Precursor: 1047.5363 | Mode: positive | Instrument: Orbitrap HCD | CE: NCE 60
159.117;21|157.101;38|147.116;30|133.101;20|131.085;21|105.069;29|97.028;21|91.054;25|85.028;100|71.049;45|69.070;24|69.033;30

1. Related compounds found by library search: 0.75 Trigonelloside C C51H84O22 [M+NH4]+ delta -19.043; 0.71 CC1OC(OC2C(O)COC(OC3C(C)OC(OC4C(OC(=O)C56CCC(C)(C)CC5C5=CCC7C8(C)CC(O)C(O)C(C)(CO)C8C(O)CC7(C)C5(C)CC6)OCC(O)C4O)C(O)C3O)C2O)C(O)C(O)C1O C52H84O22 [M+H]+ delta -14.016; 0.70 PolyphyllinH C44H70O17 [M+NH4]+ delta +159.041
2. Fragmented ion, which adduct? [M+H-H2O]+
3. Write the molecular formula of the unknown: C51H84O23
4. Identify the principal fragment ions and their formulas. 85.028 C4H5O2+; 71.049 C4H7O+; 69.033 C4H5O+
5. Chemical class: Steroidal glycosides
6. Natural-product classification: Terpenoids / Steroids
7. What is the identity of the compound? Protodeltonin
8. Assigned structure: CC(CCC1(O)OC2CC3C4CC=C5CC(OC6OC(CO)C(OC7OC(CO)C(O)C(O)C7O)C(O)C6OC6OC(C)C(O)C(O)C6O)CCC5(C)C4CCC3(C)C2C1C)COC1OC(CO)C(O)C(O)C1O
9. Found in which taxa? Balanites aegyptiaca, Trigonella foenum-graecum and others
